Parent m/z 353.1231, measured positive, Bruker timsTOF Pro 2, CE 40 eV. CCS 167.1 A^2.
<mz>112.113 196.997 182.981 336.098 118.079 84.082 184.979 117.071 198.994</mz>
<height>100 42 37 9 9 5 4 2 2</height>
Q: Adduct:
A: [M+H]+
Q: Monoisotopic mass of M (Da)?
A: 352.1150
Q: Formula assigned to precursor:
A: C17H26BrN2O+
Q: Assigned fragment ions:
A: 336.098 C17H23BrNO+, 196.997 C9H10Br+, 182.981 C8H8Br+, 118.079 C9H10+, 112.113 C7H14N+, 84.082 C5H10N+
Q: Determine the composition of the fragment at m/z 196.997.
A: C9H10Br+
Q: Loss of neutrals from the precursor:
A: H3N (ammonia) to 336.098
Q: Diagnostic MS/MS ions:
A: 84.082 = tetrahydropyridinium (piperidine type)
Q: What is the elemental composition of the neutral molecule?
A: C17H25BrN2O
Q: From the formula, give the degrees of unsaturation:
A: 6
Q: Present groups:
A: amide; primary amine; benzene ring; piperidine; aryl bromide
Q: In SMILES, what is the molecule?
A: Cc1cc(CCC(=O)N2CCCC(C(C)N)C2)ccc1Br
